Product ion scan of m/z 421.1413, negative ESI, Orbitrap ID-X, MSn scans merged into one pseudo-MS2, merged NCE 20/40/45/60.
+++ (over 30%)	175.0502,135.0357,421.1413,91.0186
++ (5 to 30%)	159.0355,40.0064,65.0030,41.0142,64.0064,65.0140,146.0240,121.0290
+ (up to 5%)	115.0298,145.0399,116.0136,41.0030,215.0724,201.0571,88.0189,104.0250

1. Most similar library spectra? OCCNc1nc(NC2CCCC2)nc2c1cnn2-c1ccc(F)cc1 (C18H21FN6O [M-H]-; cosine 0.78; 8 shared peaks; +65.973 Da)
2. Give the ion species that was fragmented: [M-H]-
3. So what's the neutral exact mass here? 422.1503
4. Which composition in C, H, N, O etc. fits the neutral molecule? C21H19FN6O3
5. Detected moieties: alcohol; benzene ring; pyrazole; pyrimidine; aryl fluoride
6. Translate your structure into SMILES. OCCNc1nc(NCc2ccc3c(c2)OCO3)nc2c1cnn2-c1ccc(F)cc1
